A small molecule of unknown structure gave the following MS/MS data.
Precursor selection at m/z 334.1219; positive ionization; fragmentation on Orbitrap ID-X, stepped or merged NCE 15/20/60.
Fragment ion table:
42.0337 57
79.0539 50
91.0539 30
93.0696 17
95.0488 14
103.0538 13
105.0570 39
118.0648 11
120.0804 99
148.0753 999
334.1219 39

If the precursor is [M+H]+, then M = 334.1219 - 1.0073 = 333.1146 Da.
Of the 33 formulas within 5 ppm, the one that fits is C16H19N3O3S (-0.3 ppm, RDBE 9).
MS2 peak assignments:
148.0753 C9H10NO+, loss of C7H10N2O2S
120.0804 C8H10N+, loss of C8H10N2O3S
105.0570 C7H7N+, loss of C9H13N2O3S
79.0539 C6H7+, loss of C10H13N3O3S
42.0337 C2H4N+, loss of C14H16N2O3S
The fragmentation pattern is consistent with CCOC(=O)c1sc(NC(=O)c2ccc(N(C)C)cc2)nc1C, formula C16H19N3O3S.
